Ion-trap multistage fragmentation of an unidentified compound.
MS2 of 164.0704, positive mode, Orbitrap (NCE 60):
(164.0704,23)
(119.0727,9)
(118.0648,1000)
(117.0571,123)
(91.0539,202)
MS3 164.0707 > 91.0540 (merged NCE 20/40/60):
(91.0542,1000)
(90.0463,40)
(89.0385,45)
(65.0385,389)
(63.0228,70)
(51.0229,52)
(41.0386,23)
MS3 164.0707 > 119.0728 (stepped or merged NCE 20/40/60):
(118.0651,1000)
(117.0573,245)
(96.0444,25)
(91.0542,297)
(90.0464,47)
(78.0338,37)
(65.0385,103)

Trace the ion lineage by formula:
C9H10NO2+ -(C2H3NO2)-> C7H7+
C9H10NO2+ -(CHO2)-> C8H9N+
Which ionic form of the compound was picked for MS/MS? [M+H]+. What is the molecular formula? C9H9NO2. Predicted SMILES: O=C(O)C1Cc2cccnc2C1.
